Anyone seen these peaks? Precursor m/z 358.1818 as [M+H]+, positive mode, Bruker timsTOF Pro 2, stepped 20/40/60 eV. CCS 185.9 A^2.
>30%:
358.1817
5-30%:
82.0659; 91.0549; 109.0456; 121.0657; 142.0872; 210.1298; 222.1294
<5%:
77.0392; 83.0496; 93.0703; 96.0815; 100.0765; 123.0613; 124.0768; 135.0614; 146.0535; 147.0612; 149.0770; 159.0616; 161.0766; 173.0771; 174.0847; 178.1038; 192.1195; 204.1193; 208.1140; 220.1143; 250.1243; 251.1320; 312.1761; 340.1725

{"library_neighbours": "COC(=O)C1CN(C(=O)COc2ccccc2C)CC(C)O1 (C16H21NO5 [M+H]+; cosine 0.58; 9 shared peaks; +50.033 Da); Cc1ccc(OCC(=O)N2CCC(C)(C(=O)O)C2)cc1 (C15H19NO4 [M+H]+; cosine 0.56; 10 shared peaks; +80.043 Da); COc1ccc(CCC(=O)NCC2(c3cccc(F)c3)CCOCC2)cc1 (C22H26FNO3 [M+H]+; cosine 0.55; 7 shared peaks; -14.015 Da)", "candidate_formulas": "C21H24FNO3 (+1.4 ppm), C19H26F3NS (+2.0 ppm), C16H28ClN5S (-2.4 ppm), C14H27N7S2 (-6.8 ppm); 51 CHNOPSFCl formulas within 10 ppm", "formula": "C21H24FNO3", "diagnostic_ions": "109.0456 = fluorobenzyl", "smiles": "Cc1cccc(OCC(=O)N2CCC(CO)(Cc3ccc(F)cc3)C2)c1"}
